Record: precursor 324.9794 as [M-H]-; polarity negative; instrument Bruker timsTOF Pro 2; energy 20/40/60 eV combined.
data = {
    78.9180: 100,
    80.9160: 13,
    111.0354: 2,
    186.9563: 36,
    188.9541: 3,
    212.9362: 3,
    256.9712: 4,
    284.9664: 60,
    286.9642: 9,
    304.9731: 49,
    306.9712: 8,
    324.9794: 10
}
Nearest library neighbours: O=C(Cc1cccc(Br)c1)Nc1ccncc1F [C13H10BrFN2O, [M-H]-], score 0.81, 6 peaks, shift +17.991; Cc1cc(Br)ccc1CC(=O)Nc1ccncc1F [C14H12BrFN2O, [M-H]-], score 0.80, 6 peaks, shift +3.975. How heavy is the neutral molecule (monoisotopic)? 325.9866. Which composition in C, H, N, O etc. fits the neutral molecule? C13H9BrF2N2O. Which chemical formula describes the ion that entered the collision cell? C13H8BrF2N2O-. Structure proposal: O=C(Cc1cc(Br)ccc1F)Nc1ccncc1F.
